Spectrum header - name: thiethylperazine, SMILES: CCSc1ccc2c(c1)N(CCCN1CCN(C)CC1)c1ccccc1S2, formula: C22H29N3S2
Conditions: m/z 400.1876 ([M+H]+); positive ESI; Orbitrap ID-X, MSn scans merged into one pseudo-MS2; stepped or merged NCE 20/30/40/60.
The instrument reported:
mz,intensity
42.0338,12
70.0649,58
98.0837,5
113.1071,33
141.1383,100
239.0761,4
272.0559,3
400.1875,34
